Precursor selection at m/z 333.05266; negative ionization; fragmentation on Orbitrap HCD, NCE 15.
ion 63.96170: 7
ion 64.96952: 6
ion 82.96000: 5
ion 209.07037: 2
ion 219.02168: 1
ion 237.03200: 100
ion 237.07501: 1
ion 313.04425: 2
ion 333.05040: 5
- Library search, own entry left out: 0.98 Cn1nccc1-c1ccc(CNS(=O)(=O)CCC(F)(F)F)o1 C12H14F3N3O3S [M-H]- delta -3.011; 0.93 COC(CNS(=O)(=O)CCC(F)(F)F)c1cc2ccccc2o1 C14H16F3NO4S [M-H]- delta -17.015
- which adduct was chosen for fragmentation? [M-H]-
- Based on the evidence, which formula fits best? C13H13F3N2O3S
- Can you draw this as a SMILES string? O=S(=O)(CCC(F)(F)F)NCc1cncc(-c2ccco2)c1
